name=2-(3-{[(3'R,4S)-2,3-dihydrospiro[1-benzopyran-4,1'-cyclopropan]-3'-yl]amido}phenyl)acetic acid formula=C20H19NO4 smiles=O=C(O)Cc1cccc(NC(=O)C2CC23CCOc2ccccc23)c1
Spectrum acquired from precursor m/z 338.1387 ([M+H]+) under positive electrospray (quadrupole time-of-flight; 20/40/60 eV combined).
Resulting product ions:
106.0656 ... 10 = C7H8N+; 107.0496 ... 10 = C7H7O+; 115.0546 ... 11 = C9H7+; 132.0461 ... 8 = C8H6NO+; 141.0704 ... 10 = C11H9+; 144.0598 ... 10; 146.0612 ... 10 = C9H8NO+; 159.0815 ... 11 = C11H11O+;
186.0923 ... 15 = C12H12NO+; 187.0760 ... 12 = C12H11O2+; 292.1342 ... 100 = C19H18NO2+; 338.1398 ... 23 = C20H20NO4+
